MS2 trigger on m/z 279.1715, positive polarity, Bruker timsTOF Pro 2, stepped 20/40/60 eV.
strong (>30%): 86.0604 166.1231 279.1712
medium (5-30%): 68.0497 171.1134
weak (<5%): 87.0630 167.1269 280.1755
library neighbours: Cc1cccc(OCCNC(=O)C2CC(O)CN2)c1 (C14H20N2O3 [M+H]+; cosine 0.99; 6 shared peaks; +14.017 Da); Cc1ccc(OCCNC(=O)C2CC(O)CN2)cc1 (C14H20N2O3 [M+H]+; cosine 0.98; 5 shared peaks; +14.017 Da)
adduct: [M+H]+
formula: C15H22N2O3
fragments: 166.1231 C10H16NO+, 86.0604 C4H8NO+, 68.0497 C4H6N+
rdbe: 6
smiles: Cc1ccc(OC(C)CNC(=O)C2CC(O)CN2)cc1
